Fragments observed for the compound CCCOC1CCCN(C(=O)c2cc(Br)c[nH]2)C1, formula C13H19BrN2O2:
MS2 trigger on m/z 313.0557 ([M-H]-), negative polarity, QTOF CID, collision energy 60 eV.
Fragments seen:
Intense: [78.920]
Moderate: [108.055 [C7H8O-] / 143.944 [C4H3BrN-] / 252.994 [C10H10BrN2O-]]
